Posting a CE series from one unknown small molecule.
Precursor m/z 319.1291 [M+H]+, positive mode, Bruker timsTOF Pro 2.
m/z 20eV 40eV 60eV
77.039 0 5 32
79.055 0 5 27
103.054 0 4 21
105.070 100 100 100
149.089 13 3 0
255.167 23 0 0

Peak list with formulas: 149.089 C6H11F2N2+, 103.054 C8H7+, 79.055 C6H7+, 77.039 C6H5+
Assigned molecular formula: C14H20F2N2O2S
Proposed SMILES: Cc1ccccc1CS(=O)(=O)N1CCN(CC(F)F)CC1
Best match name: 1-(2,2-difluoroethyl)-4-[(2-methylphenyl)methanesulfonyl]piperazine
